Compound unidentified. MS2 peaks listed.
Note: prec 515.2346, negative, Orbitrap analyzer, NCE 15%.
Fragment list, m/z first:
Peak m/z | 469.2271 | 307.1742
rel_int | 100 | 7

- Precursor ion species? [M+HCOO]-
- What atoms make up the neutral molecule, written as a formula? C20H38O12
- Canonical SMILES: C(O)C1OC(OCCC(O)CCC(C)C)C(OC2OC(CO)C(O)C(O)C2O)C(O)C1O
